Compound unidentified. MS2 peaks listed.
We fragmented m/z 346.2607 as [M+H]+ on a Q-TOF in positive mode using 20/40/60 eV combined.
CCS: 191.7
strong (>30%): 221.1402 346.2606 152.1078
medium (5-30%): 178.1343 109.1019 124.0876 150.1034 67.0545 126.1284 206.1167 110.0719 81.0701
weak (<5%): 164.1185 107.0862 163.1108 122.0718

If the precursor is [M+H]+, then M = 346.2607 - 1.0073 = 345.2534 Da.
Note: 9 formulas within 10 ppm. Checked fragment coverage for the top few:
C19H31N5O +1.6 ppm, 100%
C16H32FN5O2 -1.7 ppm, 41%
C19H39NS2 +3.0 ppm, 60%
C17H36N3O2P -3.2 ppm, 41%
C18H35NO5 +5.5 ppm, 60%
Since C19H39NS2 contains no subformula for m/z 152.1078, and C19H31N5O yields C9H14NO+, the latter is preferred.
Note: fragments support C19H31N5O best. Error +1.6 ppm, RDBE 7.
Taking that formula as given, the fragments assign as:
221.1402 C11H17N4O+, loss of C8H15N
178.1343 C10H16N3+, loss of C9H16N2O
152.1078 C9H14NO+, loss of C10H18N4
124.0876 C6H10N3+, loss of C13H22N2O
109.1019 C8H13+, loss of C11H19N5O
Rough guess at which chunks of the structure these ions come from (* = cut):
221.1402 *C(=O)NC1CCCN(c2cc(C)nn2C)C1
178.1343 *C1CCCN(c2cc(C)nn2C)C1
152.1078 *C(=O)N1CCC2CCCCC21
109.1019 *CCC1CCCCC1*
Structure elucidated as Cc1cc(N2CCCC(NC(=O)N3CCC4CCCCC43)C2)n(C)n1; its formula is C19H31N5O.
Because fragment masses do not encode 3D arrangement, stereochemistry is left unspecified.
